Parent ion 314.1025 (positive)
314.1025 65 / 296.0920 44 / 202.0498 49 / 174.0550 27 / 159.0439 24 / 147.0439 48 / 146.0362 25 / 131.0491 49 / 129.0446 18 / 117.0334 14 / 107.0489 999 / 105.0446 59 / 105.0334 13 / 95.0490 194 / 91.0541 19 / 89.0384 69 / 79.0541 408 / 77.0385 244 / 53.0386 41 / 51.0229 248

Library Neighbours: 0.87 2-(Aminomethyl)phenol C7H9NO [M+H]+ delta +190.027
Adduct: [M+H]+
Formula: C17H15NO5
Fragments: 107.0489 C7H7O+; 79.0541 C6H7+; 51.0229 C4H3+
Diagnostic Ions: 77.0385 = phenyl
Groups: amide, alcohol, benzene ring, furan
Smiles: O=C(NCCC(O)c1ccco1)c1cc(=O)c2ccccc2o1
Instrument: Orbitrap ID-X, MSn scans merged into one pseudo-MS2
Collision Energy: NCE 15/20/40/60 merged
